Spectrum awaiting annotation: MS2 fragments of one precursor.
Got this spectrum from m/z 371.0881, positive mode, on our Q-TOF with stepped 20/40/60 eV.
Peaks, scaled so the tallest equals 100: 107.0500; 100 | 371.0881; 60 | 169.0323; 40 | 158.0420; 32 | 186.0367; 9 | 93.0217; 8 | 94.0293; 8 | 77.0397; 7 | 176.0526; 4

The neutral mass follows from [M+H]+ as 371.0881 - 1.0073 = 370.0808 Da.
Of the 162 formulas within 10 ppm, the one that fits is C16H16F2N2O4S (+2.5 ppm, RDBE 9).
Annotated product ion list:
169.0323 C8H9O2S+, loss of C8H8F2N2O2
158.0420 C7H6F2NO+, loss of C9H11NO3S
94.0293 C5H4NO+, loss of C11H13F2NO3S
Name: 6-(2,2-difluoroethoxy)-N-[(4-methanesulfonylphenyl)methyl]pyridine-2-carboxamide; Formula: C16H16F2N2O4S; SMILES: CS(=O)(=O)c1ccc(CNC(=O)c2cccc(OCC(F)F)n2)cc1
